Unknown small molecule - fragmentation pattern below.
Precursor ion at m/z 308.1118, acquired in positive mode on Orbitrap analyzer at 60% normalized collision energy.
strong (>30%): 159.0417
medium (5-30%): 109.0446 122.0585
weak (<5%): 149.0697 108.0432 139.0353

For [M+H]+ the neutral molecule weighs 308.1118 - 1.0073 = 307.1045.
5 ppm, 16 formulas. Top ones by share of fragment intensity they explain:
C14H12F3N5 +0.1 ppm, 100%
C11H13F4N5O -3.6 ppm, 100%
C13H16F3NO4 +4.5 ppm, 88%
Tied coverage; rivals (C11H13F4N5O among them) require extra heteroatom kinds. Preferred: C14H12F3N5, +0.1 ppm, RDBE 10.
My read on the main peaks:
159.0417 C8H6F3+, loss of C6H7N5
149.0697 C6H7N5+, loss of C8H6F3
109.0446 C7H6F+, loss of C7H7F2N5
Matched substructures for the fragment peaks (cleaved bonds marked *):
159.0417 *Cc1ccc(C(F)(F)F)cc1
149.0697 *Nc1cc(C)nc2ncnn12
Record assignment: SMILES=c1cc(CNc2cc(C)nc3ncnn23)ccc1C(F)(F)F; formula=C14H12F3N5
